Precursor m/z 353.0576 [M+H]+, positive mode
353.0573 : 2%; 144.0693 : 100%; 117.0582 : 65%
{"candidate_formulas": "C16H11F3N2O2S (+2.8 ppm), C18H12ClF3O2 (+7.2 ppm), C15H17N2O2PS2 (+9.7 ppm); 148 CHNOPSFCl formulas within 10 ppm", "formula": "C16H11F3N2O2S", "smiles": "O=S(=O)(Nc1ccc2ncccc2c1)c1cccc(C(F)(F)F)c1", "instrument": "Bruker timsTOF Pro 2", "collision_energy": "40 eV", "ccs": "177.3"}
